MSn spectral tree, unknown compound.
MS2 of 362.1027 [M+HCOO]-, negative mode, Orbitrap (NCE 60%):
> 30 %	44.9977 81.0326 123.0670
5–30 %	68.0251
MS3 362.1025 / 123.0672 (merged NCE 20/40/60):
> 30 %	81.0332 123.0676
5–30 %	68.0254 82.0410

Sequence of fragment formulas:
C16H17ClN5O3-, minus C11H10ClNO3 gives C5H7N4-
- Molecular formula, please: C15H16ClN5O
- Predicted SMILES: O=C(NC1CCc2c(Cl)cccc21)N1CCn2cnnc2C1
